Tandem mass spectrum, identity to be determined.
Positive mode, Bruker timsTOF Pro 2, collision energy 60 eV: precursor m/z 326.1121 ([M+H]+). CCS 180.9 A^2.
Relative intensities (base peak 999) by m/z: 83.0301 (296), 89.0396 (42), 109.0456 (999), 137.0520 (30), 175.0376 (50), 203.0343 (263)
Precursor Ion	C15H15F3N3O2+
Fragments	175.0376 C8H6F3O+
Formula	C15H14F3N3O2
Rdbe	9
Groups	amide, benzene ring, pyrazole, trifluoromethyl
Smiles	Cc1cc(C(=O)N2CCCc3n[nH]cc32)ccc1OC(F)(F)F
